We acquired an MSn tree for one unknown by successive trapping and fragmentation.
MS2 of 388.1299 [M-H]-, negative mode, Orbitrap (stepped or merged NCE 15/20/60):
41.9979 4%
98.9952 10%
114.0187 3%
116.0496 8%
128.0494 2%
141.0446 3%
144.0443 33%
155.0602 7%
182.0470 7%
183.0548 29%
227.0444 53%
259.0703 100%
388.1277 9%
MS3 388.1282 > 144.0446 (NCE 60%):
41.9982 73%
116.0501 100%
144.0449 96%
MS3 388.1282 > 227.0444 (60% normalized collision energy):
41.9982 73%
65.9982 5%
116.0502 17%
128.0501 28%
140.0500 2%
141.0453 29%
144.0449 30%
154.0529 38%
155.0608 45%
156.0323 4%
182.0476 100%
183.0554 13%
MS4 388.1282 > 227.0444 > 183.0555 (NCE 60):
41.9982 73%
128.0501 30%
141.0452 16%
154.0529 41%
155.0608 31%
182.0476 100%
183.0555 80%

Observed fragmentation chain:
C22H18N3O4- -(C13H12N2O3)-> C9H6NO-
C22H18N3O4- -(C10H11NO)-> C12H7N2O3- -(CO2)-> C11H7N2O-
Determine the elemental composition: C22H19N3O4. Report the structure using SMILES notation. COC(=O)C(Cc1c[nH]c2ccccc12)NC(=O)c1cc(=O)[nH]c2ccccc12.
